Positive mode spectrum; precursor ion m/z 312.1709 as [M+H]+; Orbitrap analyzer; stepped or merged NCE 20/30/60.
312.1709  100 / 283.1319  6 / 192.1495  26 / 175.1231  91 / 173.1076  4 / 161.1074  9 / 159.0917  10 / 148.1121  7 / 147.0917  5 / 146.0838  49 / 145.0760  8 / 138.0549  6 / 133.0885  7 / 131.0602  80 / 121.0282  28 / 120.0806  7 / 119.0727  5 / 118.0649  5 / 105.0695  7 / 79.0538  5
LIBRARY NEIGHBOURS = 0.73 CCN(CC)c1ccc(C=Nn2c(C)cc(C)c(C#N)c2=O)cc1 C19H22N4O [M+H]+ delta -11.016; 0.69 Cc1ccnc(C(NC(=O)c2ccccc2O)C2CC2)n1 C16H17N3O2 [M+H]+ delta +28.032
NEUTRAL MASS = 311.1634
FORMULA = C18H21N3O2
FRAGMENTS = 192.1495 C11H18N3+; 175.1231 C11H15N2+; 161.1074 C10H13N2+; 159.0917 C10H11N2+; 146.0838 C9H10N2+; 145.0760 C9H9N2+; 131.0602 C8H7N2+; 121.0282 C7H5O2+
GROUPS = amide, phenol, aniline nitrogen, benzene ring
SMILES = CCN(CC)c1ccc(C=NNC(=O)c2ccc(O)cc2)cc1
